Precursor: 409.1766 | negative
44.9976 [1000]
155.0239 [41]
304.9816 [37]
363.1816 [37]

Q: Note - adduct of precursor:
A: [M+HCOO]-
Q: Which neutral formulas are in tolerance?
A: C20H26F2N2S (-0.2 ppm), C22H24N2O3 (-0.8 ppm), C17H27F3N2OS (-3.4 ppm); 29 CHNOPSFCl formulas within 5 ppm
Q: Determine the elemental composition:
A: C22H24N2O3
Q: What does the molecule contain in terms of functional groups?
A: amide; methoxy; benzene ring
Q: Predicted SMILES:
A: COc1ccc2oc(-c3ccc(CNC(=O)C4CCCCC4)cc3)nc2c1
Q: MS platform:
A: Orbitrap ID-X
Q: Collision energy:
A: NCE 15/20/60 merged
